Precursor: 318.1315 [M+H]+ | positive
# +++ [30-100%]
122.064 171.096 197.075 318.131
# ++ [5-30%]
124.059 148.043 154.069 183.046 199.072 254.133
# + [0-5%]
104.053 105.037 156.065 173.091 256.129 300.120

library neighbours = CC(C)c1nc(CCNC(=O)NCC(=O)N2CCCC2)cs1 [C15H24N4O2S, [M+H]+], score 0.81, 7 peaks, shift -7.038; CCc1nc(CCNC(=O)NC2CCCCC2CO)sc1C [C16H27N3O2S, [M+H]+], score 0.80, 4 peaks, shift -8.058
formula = C13H23N3O2S2
groups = urea, thiazole
smiles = CC(CS(C)=O)NC(=O)NCc1csc(C(C)(C)C)n1
instrument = Bruker timsTOF Pro 2
collision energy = 20 eV
ccs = 172.7
